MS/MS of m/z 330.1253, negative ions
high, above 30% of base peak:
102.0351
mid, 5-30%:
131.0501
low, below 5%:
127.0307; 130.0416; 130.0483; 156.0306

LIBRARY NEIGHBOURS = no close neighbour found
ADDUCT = [M-H]-
NEUTRAL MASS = 331.1321
CANDIDATE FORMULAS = C15H20F3N3S (-1.3 ppm), C20H17N3O2 (+1.5 ppm), C11H25NO8S (+7.5 ppm), C9H23ClFN7OS (-9.5 ppm); 54 CHNOPSFCl formulas within 10 ppm
FORMULA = C20H17N3O2
PRECURSOR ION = C20H16N3O2-
FRAGMENTS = 131.0501 C9H7O-, 102.0351 C7H4N-
SMILES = Cc1ccc(-c2nc(CCNC(=O)c3cccc(C#N)c3)co2)cc1
INSTRUMENT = Bruker timsTOF Pro 2
COLLISION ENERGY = 60 eV
CCS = 191.1
